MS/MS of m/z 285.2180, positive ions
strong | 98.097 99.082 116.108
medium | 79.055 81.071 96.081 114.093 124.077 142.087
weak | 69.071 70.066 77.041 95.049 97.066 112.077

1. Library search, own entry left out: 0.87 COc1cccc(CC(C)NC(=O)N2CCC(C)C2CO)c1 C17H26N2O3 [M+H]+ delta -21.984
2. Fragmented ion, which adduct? [M+H]+
3. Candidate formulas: C15H28N2O3 (+2.6 ppm), C13H25FN6 (-6.2 ppm), C15H28F4 (-7.0 ppm), C8H25FN8O2 (+8.0 ppm)
4. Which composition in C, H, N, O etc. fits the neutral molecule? C15H28N2O3
5. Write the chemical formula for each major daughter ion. 116.108 C6H14NO+, 99.082 C6H11O+, 98.097 C6H12N+
6. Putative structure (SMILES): CC(C)(C)OC1CC(NC(=O)N2CCC(CCO)C2)C1
7. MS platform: Bruker timsTOF Pro 2
8. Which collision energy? 40 eV
9. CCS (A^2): 179.4
